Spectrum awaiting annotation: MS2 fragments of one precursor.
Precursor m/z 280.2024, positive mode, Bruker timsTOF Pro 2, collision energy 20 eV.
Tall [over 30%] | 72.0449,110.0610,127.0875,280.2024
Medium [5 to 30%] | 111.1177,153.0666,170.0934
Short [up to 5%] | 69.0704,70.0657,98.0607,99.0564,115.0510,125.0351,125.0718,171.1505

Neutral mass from [M+H]+: 280.2024 - 1.0073 = 279.1951 Da.
10 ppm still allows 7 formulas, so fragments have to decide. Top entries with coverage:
C15H25N3O2 +1.6 ppm, 100%
C12H26FN3O3 -2.5 ppm, 31%
C13H30NO3P -4.3 ppm, 29%
C8H22FN9O +7.1 ppm, 62%
Assigning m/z 170.0934 as C7H12N3O2+ works for C15H25N3O2; the same peak has no subformula in C8H22FN9O.
C15H25N3O2 accounts for the largest share of fragment intensity and is selected (+1.6 ppm, RDBE 5).
Explained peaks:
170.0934 C7H12N3O2+, loss of C8H14
153.0666 C7H9N2O2+, loss of C8H17N
127.0875 C6H11N2O+, loss of C9H15NO
111.1177 C8H15+, loss of C7H11N3O2
110.0610 C6H8NO+, loss of C9H18N2O
72.0449 C3H6NO+, loss of C12H20N2O
69.0704 C5H9+, loss of C10H17N3O2
Which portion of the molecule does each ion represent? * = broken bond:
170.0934 *NC(=O)NCc1cc(CC)no1
153.0666 *C(=O)NCc1cc(CC)no1
127.0875 *NCc1cc(CC)no1
111.1177 *C(C)C1CCCCC1
The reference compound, CCc1cc(CNC(=O)NC(C)C2CCCCC2)on1, has the formula C15H25N3O2.
